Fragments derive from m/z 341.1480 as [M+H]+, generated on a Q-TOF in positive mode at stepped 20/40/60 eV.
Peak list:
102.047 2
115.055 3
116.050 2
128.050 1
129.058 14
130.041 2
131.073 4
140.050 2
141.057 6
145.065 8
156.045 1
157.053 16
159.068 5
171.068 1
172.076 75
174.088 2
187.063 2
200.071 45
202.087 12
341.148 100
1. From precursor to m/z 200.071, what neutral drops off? C5H10F3N
2. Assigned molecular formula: C17H19F3N2O2
3. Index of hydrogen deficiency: 8
4. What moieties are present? amide, methoxy, benzene ring, pyridine, trifluoromethyl
5. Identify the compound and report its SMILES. CCN(CCC(F)(F)F)C(=O)c1cc2ccc(OC)cc2nc1C
